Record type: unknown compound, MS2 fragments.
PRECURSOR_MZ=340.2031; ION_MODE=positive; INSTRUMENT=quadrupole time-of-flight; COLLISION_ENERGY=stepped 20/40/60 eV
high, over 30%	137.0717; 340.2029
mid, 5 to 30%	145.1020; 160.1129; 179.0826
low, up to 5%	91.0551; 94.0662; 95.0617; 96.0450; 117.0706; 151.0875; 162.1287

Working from [M+H]+: M = 340.2031 - 1.0073 = 339.1958 Da.
Only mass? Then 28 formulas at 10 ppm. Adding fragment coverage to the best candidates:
C17H26FN3O3 0.0 ppm, 98%
C20H25N3O2 +3.4 ppm, 96%
C17H29N3O2S -6.6 ppm, 96%
C13H22FN9O +7.9 ppm, 72%
Tie-break: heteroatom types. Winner C20H25N3O2 (+3.4 ppm, RDBE 10); runner-up C17H26FN3O3 needs more element kinds.
Key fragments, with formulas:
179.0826 C9H11N2O2+, loss of C11H15N
162.1287 C11H16N+, loss of C9H10N2O2
160.1129 C11H14N+, loss of C9H12N2O2
145.1020 C11H13+, loss of C9H13N3O2
137.0717 C7H9N2O+, loss of C13H17NO
Candidate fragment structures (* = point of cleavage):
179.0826 *C(=O)CCc1c(C)nc(=O)[nH]c1C
162.1287 *N1CCc2ccccc2C1CC
160.1129 *N1CCc2ccccc2C1CC
145.1020 *CCc1ccccc1C(*)CC
Final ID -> CCC1c2ccccc2CCN1C(=O)CCc1c(C)nc(=O)[nH]c1C | C20H25N3O2
